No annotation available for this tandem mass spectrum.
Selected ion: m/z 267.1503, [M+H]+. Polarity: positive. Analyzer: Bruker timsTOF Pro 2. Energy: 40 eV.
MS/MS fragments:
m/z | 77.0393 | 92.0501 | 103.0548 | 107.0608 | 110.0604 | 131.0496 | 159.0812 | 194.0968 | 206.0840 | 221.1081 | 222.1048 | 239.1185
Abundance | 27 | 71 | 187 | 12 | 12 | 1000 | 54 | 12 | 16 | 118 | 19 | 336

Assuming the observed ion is [M+H]+, M is 267.1503 - 1.0073 = 266.1430 Da.
For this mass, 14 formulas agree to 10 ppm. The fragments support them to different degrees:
C14H19FN2O2 -0.1 ppm, 80%
C9H20ClFN6 +3.1 ppm, 76%
C17H18N2O +4.2 ppm, 100%
C7H16F2N8O +5.7 ppm, 94%
C14H22N2OS -8.5 ppm, 73%
Fragment-based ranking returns C17H18N2O; error = +4.2 ppm, RDBE = 10.
Proposed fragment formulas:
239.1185 C15H15N2O+, loss of ethylene (C2H4)
221.1081 C15H13N2+, loss of C2H6O
131.0496 C9H7O+, loss of C8H12N2
103.0548 C8H7+, loss of C9H12N2O
92.0501 C6H6N+, loss of C11H13NO
Cleaved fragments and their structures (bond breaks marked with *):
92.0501 *Cc1cccnc1
Identified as O=C(NCc1cccnc1)c1ccc(C2CCC2)cc1 (molecular formula C17H18N2O).
